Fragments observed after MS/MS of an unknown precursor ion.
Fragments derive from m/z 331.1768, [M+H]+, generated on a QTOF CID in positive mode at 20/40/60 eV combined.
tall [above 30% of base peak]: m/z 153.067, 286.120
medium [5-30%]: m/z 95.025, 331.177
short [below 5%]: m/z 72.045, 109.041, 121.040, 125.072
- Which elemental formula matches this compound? C17H22N4O3
- Molecular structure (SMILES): COCCn1cc(C(=O)Nc2cc(C(=O)N(C)C)ccc2C)cn1
